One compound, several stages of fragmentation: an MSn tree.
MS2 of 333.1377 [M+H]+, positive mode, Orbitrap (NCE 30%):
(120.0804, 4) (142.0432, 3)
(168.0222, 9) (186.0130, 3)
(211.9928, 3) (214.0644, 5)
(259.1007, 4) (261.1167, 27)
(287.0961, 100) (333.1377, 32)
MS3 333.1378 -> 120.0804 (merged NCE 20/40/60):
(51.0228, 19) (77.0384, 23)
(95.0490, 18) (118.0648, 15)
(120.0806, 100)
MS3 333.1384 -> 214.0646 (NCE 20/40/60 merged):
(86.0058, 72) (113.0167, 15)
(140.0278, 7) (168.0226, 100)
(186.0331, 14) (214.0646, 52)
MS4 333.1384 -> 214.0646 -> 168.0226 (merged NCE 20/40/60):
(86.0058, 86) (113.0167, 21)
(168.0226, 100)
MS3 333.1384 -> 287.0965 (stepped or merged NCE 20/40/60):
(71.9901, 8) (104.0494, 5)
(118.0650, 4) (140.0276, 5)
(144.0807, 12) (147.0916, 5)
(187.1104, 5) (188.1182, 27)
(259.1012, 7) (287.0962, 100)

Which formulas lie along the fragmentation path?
C16H21N4O2S+ -(C8H11N3O2S)-> C8H10N+
C16H21N4O2S+ -(C8H9N)-> C8H12N3O2S+ -(C2H6O)-> C6H6N3OS+
C16H21N4O2S+ -(C2H6O)-> C14H15N4OS+
Suggest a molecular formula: C16H20N4O2S. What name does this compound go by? Ethyl 4-amino-2-(4-phenylpiperazin-1-yl)-1,3-thiazole-5-carboxylate. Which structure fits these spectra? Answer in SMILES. CCOC(=O)c1sc(N2CCN(c3ccccc3)CC2)nc1N.
